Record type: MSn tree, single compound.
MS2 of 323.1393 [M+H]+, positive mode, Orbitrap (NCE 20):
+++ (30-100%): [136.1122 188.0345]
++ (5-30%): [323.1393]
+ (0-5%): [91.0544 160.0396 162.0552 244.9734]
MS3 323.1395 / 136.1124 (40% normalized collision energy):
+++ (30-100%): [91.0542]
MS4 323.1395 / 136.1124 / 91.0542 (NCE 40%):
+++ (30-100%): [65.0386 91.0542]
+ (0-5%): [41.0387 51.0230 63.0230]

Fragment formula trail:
C19H19N2O3+, minus C10H5NO3 gives C9H14N+, minus C2H7N gives C7H7+
{"formula": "C19H18N2O3", "class": "Hydroxycinnamic acids and derivatives", "smiles": "N#CC(=Cc1ccc(O)c(O)c1)C(=O)NCCCc1ccccc1", "name": "TYRPHOSTIN AG 555"}
